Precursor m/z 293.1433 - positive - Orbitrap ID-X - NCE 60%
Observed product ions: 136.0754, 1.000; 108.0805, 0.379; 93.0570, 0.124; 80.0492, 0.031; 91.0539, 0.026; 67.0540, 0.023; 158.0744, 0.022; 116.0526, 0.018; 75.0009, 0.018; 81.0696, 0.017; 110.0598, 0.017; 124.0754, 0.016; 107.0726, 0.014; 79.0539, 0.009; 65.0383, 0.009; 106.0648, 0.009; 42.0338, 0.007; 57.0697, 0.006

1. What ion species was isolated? [M+H]+
2. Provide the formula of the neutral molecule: C14H20N4OS
3. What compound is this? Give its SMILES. Cc1cc(C)c(CNc2nc(C(C)(C)C)ns2)c(=O)[nH]1
